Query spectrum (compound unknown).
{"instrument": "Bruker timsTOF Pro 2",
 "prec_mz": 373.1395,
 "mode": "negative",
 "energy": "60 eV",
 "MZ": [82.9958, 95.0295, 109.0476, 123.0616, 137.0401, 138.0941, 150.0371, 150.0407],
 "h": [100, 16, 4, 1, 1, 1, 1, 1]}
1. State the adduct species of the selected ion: [M-H]-
2. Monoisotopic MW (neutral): 374.1464
3. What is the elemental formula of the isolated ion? C20H22FN2O2S-
4. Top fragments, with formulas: 95.0295 C6H4F-, 82.9958 C4H3S-
5. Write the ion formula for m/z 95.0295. C6H4F-
6. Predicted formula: C20H23FN2O2S
7. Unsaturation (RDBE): 10
8. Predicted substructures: amide, benzene ring, thiophene, aryl fluoride
9. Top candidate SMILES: O=C(CCNC(=O)c1cccs1)NC(c1ccc(F)cc1)C1CCCC1
10. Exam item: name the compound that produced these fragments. N-[cyclopentyl(4-fluorophenyl)methyl]-3-[(thiophen-2-yl)formamido]propanamide
